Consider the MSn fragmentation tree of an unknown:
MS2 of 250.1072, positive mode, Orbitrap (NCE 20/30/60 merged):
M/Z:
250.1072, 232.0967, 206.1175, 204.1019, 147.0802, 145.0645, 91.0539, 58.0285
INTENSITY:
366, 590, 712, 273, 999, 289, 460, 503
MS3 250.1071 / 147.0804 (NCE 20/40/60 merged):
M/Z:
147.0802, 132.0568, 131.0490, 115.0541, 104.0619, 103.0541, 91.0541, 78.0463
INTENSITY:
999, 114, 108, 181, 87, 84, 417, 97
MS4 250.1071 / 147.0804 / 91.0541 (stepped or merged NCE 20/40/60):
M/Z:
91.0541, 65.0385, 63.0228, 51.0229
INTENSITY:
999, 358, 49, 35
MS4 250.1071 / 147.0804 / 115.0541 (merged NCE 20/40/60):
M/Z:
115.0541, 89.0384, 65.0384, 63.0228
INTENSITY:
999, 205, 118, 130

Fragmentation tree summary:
C13H16NO4+, minus C3H5NO3 gives C10H11O+, minus C3H4O gives C7H7+
C13H16NO4+, minus C3H5NO3 gives C10H11O+, minus CH4O gives C9H7+
{"adduct": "[M+H]+", "formula": "C13H15NO4", "smiles": "COc1ccc(C2C(C(=O)O)CC(=O)N2C)cc1"}
